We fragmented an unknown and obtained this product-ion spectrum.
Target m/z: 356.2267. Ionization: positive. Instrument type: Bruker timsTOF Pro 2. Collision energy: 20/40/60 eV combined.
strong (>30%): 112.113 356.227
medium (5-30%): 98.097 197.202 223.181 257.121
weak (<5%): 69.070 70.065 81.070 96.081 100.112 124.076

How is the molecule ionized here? [M+H]+. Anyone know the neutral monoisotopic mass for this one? 355.2184. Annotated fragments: 257.121 C11H15F2N4O+, 223.181 C13H23N2O+, 197.202 C12H25N2+, 112.113 C7H14N+, 98.097 C6H12N+, 70.065 C4H8N+. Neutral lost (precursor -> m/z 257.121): C6H13N. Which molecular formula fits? C17H27F2N5O. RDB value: 6. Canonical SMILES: CC1CCN(CC2CCCN(C(=O)Nc3cnn(C(F)F)c3)C2)CC1.
